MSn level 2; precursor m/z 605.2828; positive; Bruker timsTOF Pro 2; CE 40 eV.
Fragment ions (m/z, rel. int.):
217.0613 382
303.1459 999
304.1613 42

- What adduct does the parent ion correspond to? [2M+H]+
- Elemental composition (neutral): C15H18N4O3
- Write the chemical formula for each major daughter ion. 303.1459 C15H19N4O3+; 217.0613 C11H9N2O3+
- Calculate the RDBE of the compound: 9
- Which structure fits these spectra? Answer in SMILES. NC1CCN(C(=O)CCn2c(=O)[nH]c(=O)c3ccccc32)C1
- What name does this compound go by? 1-[3-(3-aminopyrrolidin-1-yl)-3-oxopropyl]-1,2,3,4-tetrahydroquinazoline-2,4-dione
